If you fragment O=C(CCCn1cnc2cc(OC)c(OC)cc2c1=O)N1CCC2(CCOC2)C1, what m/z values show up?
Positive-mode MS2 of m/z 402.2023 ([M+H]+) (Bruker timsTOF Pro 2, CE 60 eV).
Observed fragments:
# m/z,abundance,annotation
77.039,0.03,C6H5+
79.055,0.04,C6H7+
81.070,0.11,C6H9+
83.086,0.03,C6H11+
93.071,0.08,C7H9+
98.061,0.12,C5H8NO+
111.081,0.10,C7H11O+
124.076,0.04,C7H10NO+
126.056,0.05,C6H8NO2+
126.092,0.04,C7H12NO+
154.087,0.06,C8H12NO2+
196.134,1.00,C11H18NO2+
